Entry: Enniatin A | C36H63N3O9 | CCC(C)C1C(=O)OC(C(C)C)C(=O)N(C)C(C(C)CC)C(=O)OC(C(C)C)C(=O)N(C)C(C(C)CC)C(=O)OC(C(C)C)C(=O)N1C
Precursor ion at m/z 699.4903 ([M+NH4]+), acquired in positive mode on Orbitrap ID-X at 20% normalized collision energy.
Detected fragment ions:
strong (>30%): 210.149 228.160
medium (5-30%): 682.466
weak (<5%): 555.365
